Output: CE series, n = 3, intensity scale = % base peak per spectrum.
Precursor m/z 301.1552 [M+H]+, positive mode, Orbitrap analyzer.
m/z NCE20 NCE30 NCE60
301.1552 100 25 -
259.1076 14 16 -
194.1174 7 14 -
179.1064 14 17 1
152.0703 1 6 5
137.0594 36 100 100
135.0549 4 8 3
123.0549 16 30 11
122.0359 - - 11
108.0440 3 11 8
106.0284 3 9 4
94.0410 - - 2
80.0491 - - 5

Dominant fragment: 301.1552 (C17H21N2O3+) at low energy, 137.0594 (C8H9O2+) at high energy.
FRAGMENTS: 259.1076 C14H15N2O3+; 194.1174 C11H16NO2+; 179.1064 C11H15O2+; 137.0594 C8H9O2+; 123.0549 C6H7N2O+; 122.0359 C7H6O2+; 108.0440 C6H6NO+
FORMULA: C17H20N2O3
SMILES: CCCOc1ccc(CNC(=O)c2cccnc2)cc1OC
